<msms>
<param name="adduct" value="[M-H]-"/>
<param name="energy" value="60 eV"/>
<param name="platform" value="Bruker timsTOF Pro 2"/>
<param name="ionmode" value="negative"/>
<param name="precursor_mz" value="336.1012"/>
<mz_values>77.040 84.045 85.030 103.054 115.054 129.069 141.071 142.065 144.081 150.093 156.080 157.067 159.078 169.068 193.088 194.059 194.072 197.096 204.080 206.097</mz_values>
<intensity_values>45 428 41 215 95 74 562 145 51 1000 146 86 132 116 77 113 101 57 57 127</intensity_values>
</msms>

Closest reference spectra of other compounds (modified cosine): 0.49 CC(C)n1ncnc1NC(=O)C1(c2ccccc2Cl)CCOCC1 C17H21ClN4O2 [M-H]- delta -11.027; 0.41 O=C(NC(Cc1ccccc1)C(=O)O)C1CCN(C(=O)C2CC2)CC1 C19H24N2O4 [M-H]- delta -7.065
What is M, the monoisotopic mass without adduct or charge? 337.1081
Which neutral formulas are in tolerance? C17H20ClNO4 (+1.2 ppm), C12H23ClF3NO2S (-1.6 ppm), C13H21F2N3OS2 (-2.8 ppm), C9H21ClFN3O7 (+9.7 ppm); 68 CHNOPSFCl formulas within 10 ppm
What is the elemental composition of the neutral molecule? C17H20ClNO4
Which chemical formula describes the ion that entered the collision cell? C17H19ClNO4-
Structural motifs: carboxylic acid; amide; benzene ring; aryl chloride
Can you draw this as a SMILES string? O=C(O)C1(C(=O)NCC2(c3ccccc3Cl)CCOCC2)CC1
